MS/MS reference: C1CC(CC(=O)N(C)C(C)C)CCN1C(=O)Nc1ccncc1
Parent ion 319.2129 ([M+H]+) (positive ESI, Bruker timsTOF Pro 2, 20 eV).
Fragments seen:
productMz:199.1815 | rel_int:100 | ann:C11H23N2O+; productMz:126.0920 | rel_int:14 | ann:C7H12NO+; productMz:121.0405 | rel_int:19 | ann:C6H5N2O+
CCS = 179.2
